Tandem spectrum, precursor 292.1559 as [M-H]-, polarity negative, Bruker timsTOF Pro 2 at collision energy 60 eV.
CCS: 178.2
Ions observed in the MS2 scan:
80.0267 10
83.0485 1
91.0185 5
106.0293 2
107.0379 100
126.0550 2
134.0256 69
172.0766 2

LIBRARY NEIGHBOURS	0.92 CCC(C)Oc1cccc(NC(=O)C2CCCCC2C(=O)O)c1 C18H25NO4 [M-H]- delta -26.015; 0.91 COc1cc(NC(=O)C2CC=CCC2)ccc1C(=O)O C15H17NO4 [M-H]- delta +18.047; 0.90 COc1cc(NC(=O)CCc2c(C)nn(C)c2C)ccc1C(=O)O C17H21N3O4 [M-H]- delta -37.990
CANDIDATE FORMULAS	C16H23NO4 (+1.6 ppm), C17H24FNS (+6.2 ppm), C14H20FN5O (-6.9 ppm), C16H24ClN3 (-9.2 ppm), C13H27NO4S (-9.9 ppm); 15 CHNOPSFCl formulas within 10 ppm
FORMULA	C16H23NO4
PRECURSOR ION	C16H22NO4-
SMILES	CCC(C)Oc1cccc(NC(=O)CC(C)(C)C(=O)O)c1
